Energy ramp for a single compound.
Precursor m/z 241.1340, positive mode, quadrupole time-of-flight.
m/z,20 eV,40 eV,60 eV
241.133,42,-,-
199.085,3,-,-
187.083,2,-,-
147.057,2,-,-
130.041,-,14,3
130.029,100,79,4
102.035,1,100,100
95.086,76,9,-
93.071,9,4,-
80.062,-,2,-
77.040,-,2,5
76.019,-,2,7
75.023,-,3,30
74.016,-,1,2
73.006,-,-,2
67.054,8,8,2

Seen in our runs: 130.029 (C8H4NO+) tops the low-energy scan, 102.035 (C7H4N+) tops the high-energy scan.
{"adduct": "[M+H]+", "fragments": "130.029 C8H4NO+, 102.035 C7H4N+, 95.086 C7H11+, 75.023 C6H3+", "formula": "C15H16N2O", "smiles": "N#Cc1cccc(C(=O)NC(C2CC2)C2CC2)c1"}
